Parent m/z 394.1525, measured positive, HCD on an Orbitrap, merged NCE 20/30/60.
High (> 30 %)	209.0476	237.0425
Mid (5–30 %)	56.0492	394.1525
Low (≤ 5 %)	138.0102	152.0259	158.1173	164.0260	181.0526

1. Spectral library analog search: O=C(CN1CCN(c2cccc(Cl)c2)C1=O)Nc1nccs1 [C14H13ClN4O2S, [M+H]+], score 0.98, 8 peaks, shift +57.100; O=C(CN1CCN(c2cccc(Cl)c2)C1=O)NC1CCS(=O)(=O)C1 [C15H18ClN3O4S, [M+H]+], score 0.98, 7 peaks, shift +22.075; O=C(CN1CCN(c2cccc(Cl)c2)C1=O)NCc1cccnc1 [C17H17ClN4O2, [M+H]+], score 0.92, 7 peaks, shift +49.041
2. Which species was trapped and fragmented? [M+H]+
3. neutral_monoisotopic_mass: 393.1455
4. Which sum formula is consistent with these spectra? C19H24ClN3O4
5. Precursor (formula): C19H25ClN3O4+
6. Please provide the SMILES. CCOC(=O)C1CCCN(C(=O)CN2CCN(c3cccc(Cl)c3)C2=O)C1
